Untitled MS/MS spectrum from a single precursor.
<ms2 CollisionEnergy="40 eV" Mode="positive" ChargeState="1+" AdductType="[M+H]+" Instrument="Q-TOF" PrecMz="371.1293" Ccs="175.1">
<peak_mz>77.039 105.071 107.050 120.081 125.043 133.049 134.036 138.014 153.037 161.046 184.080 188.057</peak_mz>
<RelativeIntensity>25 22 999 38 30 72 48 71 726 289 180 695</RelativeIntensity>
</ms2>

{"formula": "C17H18N6O2S", "smiles": "CN(Cc1ccc(S(C)=O)cc1)C(=O)Nc1cccnc1-n1cncn1"}
